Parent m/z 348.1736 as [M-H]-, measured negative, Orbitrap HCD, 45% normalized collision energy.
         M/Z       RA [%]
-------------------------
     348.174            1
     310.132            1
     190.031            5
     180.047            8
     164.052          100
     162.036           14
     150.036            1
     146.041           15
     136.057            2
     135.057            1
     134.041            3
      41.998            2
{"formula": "C18H24FN3O3", "groups": "amide; lactam; tertiary amine; benzene ring; morpholine; aryl fluoride", "smiles": "CC1(C)CN(CCNC(=O)C2CC(=O)Nc3cc(F)ccc32)CCO1"}
